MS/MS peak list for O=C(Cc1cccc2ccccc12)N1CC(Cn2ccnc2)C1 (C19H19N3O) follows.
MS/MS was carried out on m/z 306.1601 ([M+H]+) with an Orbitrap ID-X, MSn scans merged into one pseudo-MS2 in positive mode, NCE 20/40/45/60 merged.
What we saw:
* 63.023 ... 3
* 65.038 ... 3
* 69.044 ... 5 "C3H5N2+"
* 70.065 ... 25 "C4H8N+"
* 81.045 ... 4 "C4H5N2+"
* 89.038 ... 4
* 91.054 ... 3 "C7H7+"
* 106.052 ... 3 "C6H6N2+"
* 109.076 ... 9 "C6H9N2+"
* 115.054 ... 36
* 121.076 ... 17 "C7H9N2+"
* 138.102 ... 7 "C7H12N3+"
* 139.086 ... 11
* 141.070 ... 51 "C11H9+"
* 306.160 ... 100 "C19H20N3O+"
